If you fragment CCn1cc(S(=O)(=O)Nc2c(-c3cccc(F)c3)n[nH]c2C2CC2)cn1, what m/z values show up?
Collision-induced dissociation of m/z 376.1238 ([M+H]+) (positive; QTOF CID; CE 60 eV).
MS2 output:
+++ [over 30%]: 122.0411 / 123.0486
++ [5 to 30%]: 95.0302 / 95.0614 / 149.0524 / 172.0564 / 189.0837 / 199.0674 / 200.0716 / 201.0711 / 214.0791 / 216.0945
Ion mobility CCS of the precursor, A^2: 186.3
